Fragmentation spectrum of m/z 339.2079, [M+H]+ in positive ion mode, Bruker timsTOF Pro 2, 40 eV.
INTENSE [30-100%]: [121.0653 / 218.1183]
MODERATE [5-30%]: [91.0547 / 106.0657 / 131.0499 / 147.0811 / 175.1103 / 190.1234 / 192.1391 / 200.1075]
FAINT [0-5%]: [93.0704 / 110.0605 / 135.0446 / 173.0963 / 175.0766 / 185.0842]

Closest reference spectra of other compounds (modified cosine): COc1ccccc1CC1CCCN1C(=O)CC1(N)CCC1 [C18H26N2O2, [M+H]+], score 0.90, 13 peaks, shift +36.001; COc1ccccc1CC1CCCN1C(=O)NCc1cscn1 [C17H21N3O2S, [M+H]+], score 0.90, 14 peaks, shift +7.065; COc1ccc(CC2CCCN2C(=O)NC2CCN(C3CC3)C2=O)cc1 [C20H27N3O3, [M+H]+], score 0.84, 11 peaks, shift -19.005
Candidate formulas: C21H26N2O2 (+3.5 ppm), C17H32ClFO3 (-5.3 ppm), C16H27ClN6 (+6.1 ppm); 28 CHNOPSFCl formulas within 10 ppm
Molecular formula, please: C21H26N2O2
Identify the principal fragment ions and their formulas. 218.1183 C13H16NO2+, 192.1391 C12H18NO+, 190.1234 C12H16NO+, 121.0653 C8H9O+, 91.0547 C7H7+
For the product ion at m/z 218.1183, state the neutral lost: C8H11N
Does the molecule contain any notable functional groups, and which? amide; methoxy; primary amine; benzene ring; pyrrolidine
Which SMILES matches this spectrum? COc1ccccc1CC1CCCN1C(=O)CC(N)c1ccccc1
What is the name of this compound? 3-amino-1-{2-[(2-methoxyphenyl)methyl]pyrrolidin-1-yl}-3-phenylpropan-1-one
